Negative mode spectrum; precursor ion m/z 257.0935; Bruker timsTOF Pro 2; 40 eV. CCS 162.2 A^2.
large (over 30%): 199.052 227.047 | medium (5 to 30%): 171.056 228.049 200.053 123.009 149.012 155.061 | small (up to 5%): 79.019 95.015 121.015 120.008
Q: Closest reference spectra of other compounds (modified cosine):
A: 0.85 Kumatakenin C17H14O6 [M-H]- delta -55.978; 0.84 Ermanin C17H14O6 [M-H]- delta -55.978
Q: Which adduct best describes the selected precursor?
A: [M-H]-
Q: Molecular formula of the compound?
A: C14H14N2O3
Q: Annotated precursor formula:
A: C14H13N2O3-
Q: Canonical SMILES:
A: COc1ccc(NC(=O)c2ccncc2)cc1OC
